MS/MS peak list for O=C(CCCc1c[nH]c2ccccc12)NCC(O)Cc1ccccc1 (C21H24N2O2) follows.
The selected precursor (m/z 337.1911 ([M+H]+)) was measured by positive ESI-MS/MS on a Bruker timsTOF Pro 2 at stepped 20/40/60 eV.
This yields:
  peak 186.0924 100.0
  peak 130.0662 41.1
  peak 91.0550 21.0
  peak 152.1079 18.0
  peak 117.0708 17.0
  peak 144.0815 16.7
  peak 168.0815 16.6
  peak 158.0976 9.9
  peak 319.1813 8.9
  peak 117.0583 7.3
  peak 134.0972 7.2
  peak 143.0739 6.4
  peak 115.0548 5.7
  peak 167.0746 5.5
  peak 337.1912 5.3
Ion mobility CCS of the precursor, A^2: 176.1
